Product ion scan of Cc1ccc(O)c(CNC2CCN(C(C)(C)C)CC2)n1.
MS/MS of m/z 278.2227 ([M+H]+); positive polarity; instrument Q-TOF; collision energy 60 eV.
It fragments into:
- > 30 %: 122.0603 94.0654 84.0811
- 5–30 %: 93.0570 95.0496 81.0337
- ≤ 5 %: 77.0392 82.0650 78.0349
Ion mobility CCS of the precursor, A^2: 166.7
